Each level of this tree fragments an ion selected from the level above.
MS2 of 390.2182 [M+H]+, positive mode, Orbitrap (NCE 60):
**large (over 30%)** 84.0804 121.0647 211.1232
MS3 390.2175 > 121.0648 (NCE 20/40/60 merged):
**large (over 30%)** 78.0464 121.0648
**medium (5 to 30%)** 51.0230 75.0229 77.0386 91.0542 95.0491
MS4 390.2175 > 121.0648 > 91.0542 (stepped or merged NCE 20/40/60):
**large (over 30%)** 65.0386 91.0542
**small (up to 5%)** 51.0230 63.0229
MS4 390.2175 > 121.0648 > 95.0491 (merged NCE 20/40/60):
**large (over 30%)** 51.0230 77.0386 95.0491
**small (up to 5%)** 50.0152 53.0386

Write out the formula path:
C24H28N3O2+ -(C16H19N3O)-> C8H9O+ -(CH2O)-> C7H7+
C24H28N3O2+ -(C16H19N3O)-> C8H9O+ -(C2H2)-> C6H7O+
- What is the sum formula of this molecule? C24H27N3O2
- Connectivity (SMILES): COc1ccc(CCC(=O)N(c2nccc3ccccc23)C2CCCNC2)cc1
- Exam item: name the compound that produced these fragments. R-IMPP
